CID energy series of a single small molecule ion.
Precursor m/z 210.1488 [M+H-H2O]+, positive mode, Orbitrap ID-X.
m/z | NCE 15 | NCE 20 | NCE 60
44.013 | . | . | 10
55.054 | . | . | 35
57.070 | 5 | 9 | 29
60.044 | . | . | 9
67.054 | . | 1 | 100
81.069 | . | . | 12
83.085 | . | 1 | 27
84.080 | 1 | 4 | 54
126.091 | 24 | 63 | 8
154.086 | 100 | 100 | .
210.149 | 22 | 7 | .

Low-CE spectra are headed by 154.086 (C8H12NO2+); high-CE spectra are headed by 67.054 (C5H7+).
1. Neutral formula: C12H21NO3
2. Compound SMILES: CC(C)(C)NC(=O)CC1(C(=O)O)CCCC1
